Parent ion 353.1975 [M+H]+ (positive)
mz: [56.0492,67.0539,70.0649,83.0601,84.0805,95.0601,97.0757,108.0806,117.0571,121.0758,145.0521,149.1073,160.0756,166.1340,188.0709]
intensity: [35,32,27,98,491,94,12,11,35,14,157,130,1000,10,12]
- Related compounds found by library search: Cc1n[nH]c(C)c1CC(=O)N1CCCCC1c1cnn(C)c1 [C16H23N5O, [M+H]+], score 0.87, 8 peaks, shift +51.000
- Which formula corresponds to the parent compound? C20H24N4O2
- Write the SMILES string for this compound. COc1ccc2[nH]cc(CC(=O)N3CCCCC3c3ccnn3C)c2c1
- Instrument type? Orbitrap ID-X
- Energy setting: NCE 60
